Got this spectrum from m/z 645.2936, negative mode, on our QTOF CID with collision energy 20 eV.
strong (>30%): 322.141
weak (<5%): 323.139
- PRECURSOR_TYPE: [2M-H]-
- Candidate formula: C16H17N7O
- Which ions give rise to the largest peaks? 322.141 C16H16N7O-
